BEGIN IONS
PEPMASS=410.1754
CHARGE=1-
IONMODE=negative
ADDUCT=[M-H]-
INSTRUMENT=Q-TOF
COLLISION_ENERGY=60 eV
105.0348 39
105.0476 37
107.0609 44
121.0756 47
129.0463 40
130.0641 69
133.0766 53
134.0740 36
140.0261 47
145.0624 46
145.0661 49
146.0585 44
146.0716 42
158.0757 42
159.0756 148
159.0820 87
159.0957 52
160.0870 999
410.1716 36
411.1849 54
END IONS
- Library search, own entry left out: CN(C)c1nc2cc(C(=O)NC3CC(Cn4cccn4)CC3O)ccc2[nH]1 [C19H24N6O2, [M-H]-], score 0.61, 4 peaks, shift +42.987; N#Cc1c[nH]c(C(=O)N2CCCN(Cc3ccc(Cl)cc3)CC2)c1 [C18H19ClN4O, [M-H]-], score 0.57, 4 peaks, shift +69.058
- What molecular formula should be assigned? C22H26ClN5O
- RDBE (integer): 12
- Best-matching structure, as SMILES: C(NC(=O)c1c(C)nn2c(C)cc(C)nc12)C1CCN(c2cc(Cl)ccc2C)C1
